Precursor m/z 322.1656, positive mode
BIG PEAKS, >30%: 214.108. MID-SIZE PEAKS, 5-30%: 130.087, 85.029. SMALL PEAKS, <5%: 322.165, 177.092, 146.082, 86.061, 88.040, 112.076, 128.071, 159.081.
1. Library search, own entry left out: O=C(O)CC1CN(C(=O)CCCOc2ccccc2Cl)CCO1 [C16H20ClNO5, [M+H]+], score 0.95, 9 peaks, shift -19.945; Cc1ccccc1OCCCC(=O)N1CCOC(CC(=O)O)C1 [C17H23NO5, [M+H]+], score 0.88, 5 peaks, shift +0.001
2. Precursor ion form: [M+H]+
3. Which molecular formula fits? C17H23NO5
4. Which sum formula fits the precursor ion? C17H24NO5+
5. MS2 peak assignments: 214.108 C10H16NO4+, 177.092 C11H13O2+, 130.087 C6H12NO2+, 85.029 C4H5O2+
6. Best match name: 2-{4-[4-(3-methylphenoxy)butanoyl]morpholin-2-yl}acetic acid
7. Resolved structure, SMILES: Cc1cccc(OCCCC(=O)N2CCOC(CC(=O)O)C2)c1
8. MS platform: Bruker timsTOF Pro 2
9. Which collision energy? stepped 20/40/60 eV
10. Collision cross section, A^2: 181.1
